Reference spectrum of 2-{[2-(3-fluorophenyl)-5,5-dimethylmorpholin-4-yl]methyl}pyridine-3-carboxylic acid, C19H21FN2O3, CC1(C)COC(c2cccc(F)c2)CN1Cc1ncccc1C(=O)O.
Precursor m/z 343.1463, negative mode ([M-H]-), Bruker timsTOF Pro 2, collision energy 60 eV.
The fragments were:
SHORT (up to 5%): 109.0460 [C7H6F-]
MEDIUM (5 to 30%): 75.0242 [C6H3-]; 117.0453 [C7H5N2-]; 119.0309 [C8H4F-]; 92.0507 [C6H6N-]
TALL (over 30%): 95.0302 [C6H4F-]; 137.0409 [C8H6FO-]
CCS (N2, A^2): 180.4
